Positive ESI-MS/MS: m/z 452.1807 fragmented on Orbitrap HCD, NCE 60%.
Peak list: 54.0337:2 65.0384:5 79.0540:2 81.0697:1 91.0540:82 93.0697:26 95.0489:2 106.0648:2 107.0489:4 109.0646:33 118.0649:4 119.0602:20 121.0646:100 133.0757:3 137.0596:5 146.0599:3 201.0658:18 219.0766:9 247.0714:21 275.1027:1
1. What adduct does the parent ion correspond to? [M+H]+
2. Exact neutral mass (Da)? 451.1743
3. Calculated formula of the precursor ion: C24H26N3O6+
4. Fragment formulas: 121.0646 C8H9O+; 109.0646 C7H9O+; 91.0540 C7H7+
5. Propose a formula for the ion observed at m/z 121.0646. C8H9O+
6. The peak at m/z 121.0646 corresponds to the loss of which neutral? C16H17N3O5
7. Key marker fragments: 91.0540 = benzyl/tropylium
8. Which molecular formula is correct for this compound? C24H25N3O6
9. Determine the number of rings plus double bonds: 14
10. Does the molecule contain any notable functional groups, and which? ester, amide, methoxy, benzene ring
11. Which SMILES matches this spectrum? CCOC(=O)c1nn(-c2ccc(C)cc2)c(=O)cc1OCC(=O)NCc1ccccc1OC
